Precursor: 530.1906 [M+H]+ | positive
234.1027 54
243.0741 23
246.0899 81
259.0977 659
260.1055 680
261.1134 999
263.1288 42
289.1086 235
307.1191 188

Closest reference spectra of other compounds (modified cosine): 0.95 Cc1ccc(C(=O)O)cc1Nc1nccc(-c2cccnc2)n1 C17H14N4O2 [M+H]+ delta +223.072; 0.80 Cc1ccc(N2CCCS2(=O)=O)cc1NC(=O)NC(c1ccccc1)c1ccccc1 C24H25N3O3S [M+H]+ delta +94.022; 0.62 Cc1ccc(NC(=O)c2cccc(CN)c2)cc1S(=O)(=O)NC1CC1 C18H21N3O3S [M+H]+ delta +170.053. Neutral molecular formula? C28H22F3N7O. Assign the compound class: Benzene and substituted derivatives / Anilides. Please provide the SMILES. Cc1cn(-c2cc(NC(=O)c3ccc(C)c(Nc4nccc(-c5cccnc5)n4)c3)cc(C(F)(F)F)c2)cn1. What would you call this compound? Nilotinib. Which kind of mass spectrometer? Orbitrap ID-X. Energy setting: NCE 60.
